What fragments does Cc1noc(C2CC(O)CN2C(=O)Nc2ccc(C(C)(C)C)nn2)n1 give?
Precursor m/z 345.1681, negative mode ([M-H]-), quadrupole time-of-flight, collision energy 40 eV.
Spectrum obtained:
0-5%: m/z 91.030 / 135.044 / 220.145 / 288.153
5-30%: m/z 84.046 / 176.081
30-100%: m/z 99.056 / 109.041 / 127.052 / 150.104
